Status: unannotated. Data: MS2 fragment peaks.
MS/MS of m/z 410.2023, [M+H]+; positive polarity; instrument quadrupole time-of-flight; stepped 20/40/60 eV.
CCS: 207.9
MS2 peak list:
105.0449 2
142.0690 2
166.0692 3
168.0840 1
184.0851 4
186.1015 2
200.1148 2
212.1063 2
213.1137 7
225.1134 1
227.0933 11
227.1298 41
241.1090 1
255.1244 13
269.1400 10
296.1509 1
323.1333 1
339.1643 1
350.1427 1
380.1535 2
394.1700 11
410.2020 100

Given [M+H]+, one obtains M = 410.2023 - 1.0073 = 409.1950 Da.
Even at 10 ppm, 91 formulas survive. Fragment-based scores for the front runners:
C10H30F2N9O2PS +0.3 ppm, 88%
C19H28FN5O2S +0.6 ppm, 93%
C22H27N5OS +3.4 ppm, 94%
C18H32FNO6S +3.9 ppm, 90%
Fragment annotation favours C22H27N5OS, with a +3.4 ppm error and RDBE of 12.
The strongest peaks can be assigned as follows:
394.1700 C21H24N5OS+, loss of CH4
269.1400 C15H17N4O+, loss of C7H11NS
255.1244 C14H15N4O+, loss of C8H13NS
227.1298 C13H15N4+, loss of C9H13NOS
227.0933 C12H11N4O+, loss of C10H17NS
213.1137 C12H13N4+, loss of C10H15NOS
Which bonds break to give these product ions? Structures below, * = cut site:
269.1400 *C1CN(c2cc(CC)nc(-c3ccncc3)n2)CCO1
Verdict: CCc1cc(N2CCOC(c3nc(C(C)(C)C)cs3)C2)nc(-c2ccncc2)n1 (formula C22H27N5OS).
